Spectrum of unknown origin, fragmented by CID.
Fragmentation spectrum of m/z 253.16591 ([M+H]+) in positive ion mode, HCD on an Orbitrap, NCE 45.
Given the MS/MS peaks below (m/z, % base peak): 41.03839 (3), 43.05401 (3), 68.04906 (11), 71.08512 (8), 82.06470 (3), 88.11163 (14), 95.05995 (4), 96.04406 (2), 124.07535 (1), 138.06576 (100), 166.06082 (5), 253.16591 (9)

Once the [M+H]+ adduct is accounted for, M = 253.16591 - 1.0073 = 252.1586 Da.
Candidates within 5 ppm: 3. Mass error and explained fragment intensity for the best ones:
C12H20N4O2 0.0 ppm, 100%
C7H21ClN8 +3.4 ppm, 83%
C9H21FN4O3 -4.5 ppm, 18%
With C12H20N4O2, the peak at m/z 96.04406 becomes C5H6NO+; with C7H21ClN8 it stays unassigned.
Best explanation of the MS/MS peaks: C12H20N4O2 (0.0 ppm, RDBE 5).
Product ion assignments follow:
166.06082 C7H8N3O2+, loss of C5H13N
138.06576 C6H8N3O+, loss of C6H13NO
88.11163 C5H14N+, loss of C7H7N3O2
71.08512 C5H11+, loss of C7H10N4O2
68.04906 C4H6N+, loss of C8H15N3O2
Annotation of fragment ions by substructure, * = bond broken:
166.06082 *C(=O)C1CCn2c(n[nH]c2=O)C1
138.06576 *C1CCn2c(n[nH]c2=O)C1
88.11163 *NCCC(C)C
71.08512 *CCC(C)C
Answer: C12H20N4O2, CC(C)CCNC(=O)C1CCn2c(n[nH]c2=O)C1
